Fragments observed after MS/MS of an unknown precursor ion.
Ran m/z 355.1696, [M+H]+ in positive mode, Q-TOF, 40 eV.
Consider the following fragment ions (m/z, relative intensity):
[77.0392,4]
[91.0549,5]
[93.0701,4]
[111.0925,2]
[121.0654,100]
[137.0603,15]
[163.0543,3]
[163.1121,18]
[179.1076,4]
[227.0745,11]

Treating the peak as [M+H]+ leaves a neutral of 355.1696 - 1.0073 = 354.1623 Da.
10 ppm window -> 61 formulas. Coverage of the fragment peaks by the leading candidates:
C12H21F3N6O3 -1.1 ppm, 100%
C17H26N2O4S +2.8 ppm, 98%
C10H21ClF2N10 +4.5 ppm, 100%
Tied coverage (C17H26N2O4S / C12H21F3N6O3). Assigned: C17H26N2O4S | +2.8 ppm | RDBE 6
Fragment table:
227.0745 C11H15O3S+, loss of C6H12N2O
163.1121 C11H15O+, loss of C6H12N2O3S
121.0654 C8H9O+, loss of C9H18N2O3S
93.0701 C7H9+, loss of C10H18N2O4S
91.0549 C7H7+, loss of C10H20N2O4S
77.0392 C6H5+, loss of C11H22N2O4S; phenyl
Putative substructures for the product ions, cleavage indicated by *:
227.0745 *S(=O)(=O)c1cc(C)c(OCCC)cc1C
163.1121 *c1cc(C)c(OCCC)cc1C
121.0654 *Oc1cc(C)c(*)cc1C
Conclusion: 1-(2,5-dimethyl-4-propoxybenzenesulfonyl)piperidine-4-carboxamide, C17H26N2O4S, S(=O)(=O)(c1cc(C)c(OCCC)cc1C)N1CCC(C(N)=O)CC1.
